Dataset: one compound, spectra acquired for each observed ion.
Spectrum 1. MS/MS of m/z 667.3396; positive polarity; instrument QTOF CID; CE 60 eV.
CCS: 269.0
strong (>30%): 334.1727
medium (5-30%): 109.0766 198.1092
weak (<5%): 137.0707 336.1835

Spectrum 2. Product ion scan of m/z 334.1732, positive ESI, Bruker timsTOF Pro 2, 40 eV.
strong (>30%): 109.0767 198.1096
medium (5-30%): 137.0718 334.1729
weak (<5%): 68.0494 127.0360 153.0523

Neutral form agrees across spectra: 333.1662 from 667.3396 as [2M+H]+; 333.1659 from 334.1732 as [M+H]+.
formula	C18H21F2N3O
fragments	from the [M+H]+ precursor, 198.1096 C11H14F2N+; 137.0718 C7H9N2O+
smiles	Cc1n[nH]c(C)c1CC(=O)N1CCC(c2cccc(F)c2F)CC1
